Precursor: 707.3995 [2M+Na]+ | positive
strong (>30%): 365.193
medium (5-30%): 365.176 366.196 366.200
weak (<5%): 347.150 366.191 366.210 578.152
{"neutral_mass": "342.2056", "formula": "C19H26N4O2", "instrument": "Bruker timsTOF Pro 2", "collision_energy": "stepped 20/40/60 eV"}
